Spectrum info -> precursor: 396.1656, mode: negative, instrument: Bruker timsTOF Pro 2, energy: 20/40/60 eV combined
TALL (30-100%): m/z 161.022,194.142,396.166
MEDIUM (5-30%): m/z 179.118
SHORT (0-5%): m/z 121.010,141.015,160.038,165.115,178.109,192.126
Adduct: [M-H]-
Formula: C18H22F3N5O2
Rdbe: 9
Smiles: CN(C)c1n[nH]c(C2CCN(C(=O)COc3cccc(C(F)(F)F)c3)CC2)n1
